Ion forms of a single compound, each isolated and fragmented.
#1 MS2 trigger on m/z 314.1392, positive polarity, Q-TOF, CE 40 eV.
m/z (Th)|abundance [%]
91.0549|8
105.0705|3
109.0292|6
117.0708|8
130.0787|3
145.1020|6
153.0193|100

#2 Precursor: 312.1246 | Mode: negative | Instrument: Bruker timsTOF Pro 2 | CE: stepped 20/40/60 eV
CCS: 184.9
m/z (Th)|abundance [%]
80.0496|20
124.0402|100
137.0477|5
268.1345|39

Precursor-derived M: 313.1319 from 314.1392 as [M+H]+, 313.1319 from 312.1246 as [M-H]-.
Which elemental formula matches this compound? C18H19NO4
MS2 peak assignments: from the [M+H]+ precursor, 153.0193 C7H5O4+, 145.1020 C11H13+, 117.0708 C9H9+, 109.0292 C6H5O2+, 91.0549 C7H7+
Structure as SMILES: Cc1cc(C(=O)O)oc1C(=O)NCC(c1ccccc1)C1CC1
